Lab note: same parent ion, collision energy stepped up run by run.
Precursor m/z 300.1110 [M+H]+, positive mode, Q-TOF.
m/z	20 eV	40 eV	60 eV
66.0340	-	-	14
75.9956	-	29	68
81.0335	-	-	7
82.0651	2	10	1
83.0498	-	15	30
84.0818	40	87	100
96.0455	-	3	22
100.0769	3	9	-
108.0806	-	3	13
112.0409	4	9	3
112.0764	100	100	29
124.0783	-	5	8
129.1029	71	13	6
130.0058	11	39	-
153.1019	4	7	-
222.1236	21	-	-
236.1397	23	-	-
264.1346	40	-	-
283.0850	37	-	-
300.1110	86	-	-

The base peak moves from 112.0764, C6H10NO+, at the lowest energy to 84.0818, C5H10N+, at the highest.
Fragments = 283.0850 C13H16ClN2O3+, 264.1346 C13H18N3O3+, 236.1397 C12H18N3O2+, 222.1236 C11H16N3O2+, 130.0058 C5H5ClNO+, 129.1029 C6H13N2O+, 112.0764 C6H10NO+, 108.0806 C7H10N+
Formula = C13H18ClN3O3
Smiles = Cc1noc(Cl)c1CCC(=O)N1CC(C)C(C(N)=O)C1
